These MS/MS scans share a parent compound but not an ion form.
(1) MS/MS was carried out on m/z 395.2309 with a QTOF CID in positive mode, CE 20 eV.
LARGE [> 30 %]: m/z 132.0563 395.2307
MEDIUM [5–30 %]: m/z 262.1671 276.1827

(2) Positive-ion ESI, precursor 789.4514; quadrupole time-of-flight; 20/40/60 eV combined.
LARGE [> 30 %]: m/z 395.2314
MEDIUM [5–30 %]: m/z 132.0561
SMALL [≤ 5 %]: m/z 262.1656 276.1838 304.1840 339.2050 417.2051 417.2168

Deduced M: 394.2236 from 395.2309 as [M+H]+; 394.2221 from 789.4514 as [2M+H]+.
1. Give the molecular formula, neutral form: C20H26N8O
2. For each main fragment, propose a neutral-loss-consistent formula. from the [2M+H]+ precursor, 395.2314 C20H27N8O+; 132.0561 C7H6N3+
3. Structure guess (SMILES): Cc1nc(C(=O)N(C)C)nc(N2CCC(NCc3cnn4ncccc34)C2)c1C
